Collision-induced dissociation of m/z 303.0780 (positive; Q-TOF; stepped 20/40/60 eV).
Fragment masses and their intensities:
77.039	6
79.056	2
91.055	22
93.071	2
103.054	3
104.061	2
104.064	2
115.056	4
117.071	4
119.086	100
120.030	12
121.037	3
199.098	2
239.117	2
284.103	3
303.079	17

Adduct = [M+Na]+
Neutral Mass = 280.0882
Fragments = 120.030 C4H5N2NaO+, 119.086 C9H11+, 91.055 C7H7+
Formula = C13H16N2O3S
Name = 2-{[(2,5-dimethylphenyl)methanesulfonyl]methyl}-5-methyl-1,3,4-oxadiazole
Smiles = Cc1ccc(C)c(CS(=O)(=O)Cc2nnc(C)o2)c1
